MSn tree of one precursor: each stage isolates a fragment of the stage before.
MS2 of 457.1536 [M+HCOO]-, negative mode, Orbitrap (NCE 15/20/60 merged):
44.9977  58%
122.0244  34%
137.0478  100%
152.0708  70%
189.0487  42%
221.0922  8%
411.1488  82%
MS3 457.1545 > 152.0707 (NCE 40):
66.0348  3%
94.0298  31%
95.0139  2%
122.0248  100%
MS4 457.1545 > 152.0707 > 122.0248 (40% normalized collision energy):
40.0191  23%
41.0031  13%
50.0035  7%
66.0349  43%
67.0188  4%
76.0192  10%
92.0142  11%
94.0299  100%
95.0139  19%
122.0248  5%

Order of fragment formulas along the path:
C22H25N4O5S- -(C14H15N3O3S)-> C8H10NO2- -(C2H6)-> C6H4NO2-
Give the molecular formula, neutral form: C21H24N4O3S. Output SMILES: COc1cccc(NC(=O)NCCn2nc(-c3ccsc3)cc2C2CC2)c1OC.
